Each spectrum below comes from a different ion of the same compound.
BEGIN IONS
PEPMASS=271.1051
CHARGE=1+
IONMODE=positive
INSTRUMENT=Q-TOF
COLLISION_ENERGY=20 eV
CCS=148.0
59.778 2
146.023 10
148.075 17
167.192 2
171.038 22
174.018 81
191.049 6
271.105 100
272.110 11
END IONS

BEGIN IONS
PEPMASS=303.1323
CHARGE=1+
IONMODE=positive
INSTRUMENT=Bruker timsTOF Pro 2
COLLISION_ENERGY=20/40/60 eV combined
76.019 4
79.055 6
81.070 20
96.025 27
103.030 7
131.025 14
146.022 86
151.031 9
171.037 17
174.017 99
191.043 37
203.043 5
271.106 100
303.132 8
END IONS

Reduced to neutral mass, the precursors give 302.1240 from 271.1051 as [M+H-CH3OH]+, 302.1250 from 303.1323 as [M+H]+.
formula	C14H17F3N2O2
fragments	from the [M+H-CH3OH]+ precursor, 174.018 C7H3F3NO+, 171.038 C7H5F2N2O+, 146.023 C6H3F3N+
smiles	COC1CCCC(NC(=O)c2cccnc2C(F)(F)F)C1
name	N-(3-methoxycyclohexyl)-2-(trifluoromethyl)pyridine-3-carboxamide
